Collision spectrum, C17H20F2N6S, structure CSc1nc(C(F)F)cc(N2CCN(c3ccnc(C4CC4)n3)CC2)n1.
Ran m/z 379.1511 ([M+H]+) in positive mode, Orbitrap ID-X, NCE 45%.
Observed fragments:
#mz | Int. | label
162.1022 | 24 | C9H12N3+
188.1180 | 15 | C11H14N3+
198.0834 | 3 | C9H10F2N3+
218.0558 | 18 | C8H10F2N3S+
244.0712 | 100 | C10H12F2N3S+
379.1510 | 35 | C17H21F2N6S+
